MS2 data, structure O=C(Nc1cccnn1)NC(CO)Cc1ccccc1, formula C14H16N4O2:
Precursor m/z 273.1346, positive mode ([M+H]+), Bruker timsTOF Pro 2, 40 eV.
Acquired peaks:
[79.0292,20] [C4H3N2+] [91.0546,85] [C7H7+] [96.0558,999] [C4H6N3+] [117.0702,31] [C9H9+] [122.0353,107] [C5H4N3O+]
CCS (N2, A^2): 162.3
